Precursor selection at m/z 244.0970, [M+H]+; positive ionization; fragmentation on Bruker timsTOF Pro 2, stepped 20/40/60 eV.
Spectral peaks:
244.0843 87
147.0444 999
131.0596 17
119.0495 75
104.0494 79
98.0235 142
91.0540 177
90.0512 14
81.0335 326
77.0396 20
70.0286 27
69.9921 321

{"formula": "C14H13NO3", "fragments": "147.0444 C9H7O2+; 119.0495 C8H7O+; 104.0494 C7H6N+; 91.0540 C7H7+; 81.0335 C5H5O+", "smiles": "O=C(NCc1ccco1)c1ccc2c(c1)CCO2"}
